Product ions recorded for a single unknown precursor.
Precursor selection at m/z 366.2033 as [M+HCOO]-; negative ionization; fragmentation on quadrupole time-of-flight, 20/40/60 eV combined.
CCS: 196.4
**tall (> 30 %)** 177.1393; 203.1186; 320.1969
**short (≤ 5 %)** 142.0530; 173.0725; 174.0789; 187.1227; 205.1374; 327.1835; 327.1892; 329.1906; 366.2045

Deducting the [M+HCOO]- adduct from the precursor gives 366.2033 - 44.9982 = 321.2051 Da.
Formula: C17H27N3O3, -0.5 ppm, RDBE 6 (one of 15 candidates at 10 ppm).
Can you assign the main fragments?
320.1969 C17H26N3O3-, loss of formic acid from the adduct (CH2O2)
203.1186 C12H15N2O-, loss of C6H13NO4
177.1393 C11H17N2-, loss of C7H11NO5
173.0725 C10H9N2O-, loss of C8H19NO4
Structural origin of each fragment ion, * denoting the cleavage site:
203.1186 *C(=O)Cc1c(C)nc(C(C)CC)nc1C
177.1393 *Cc1c(C)nc(C(C)CC)nc1C
173.0725 *C(=O)Cc1c(C)nc(C(*)C)nc1C
Compound: CCC(C)c1nc(C)c(CC(=O)N2CC(O)CC2CO)c(C)n1; Formula: C17H27N3O3
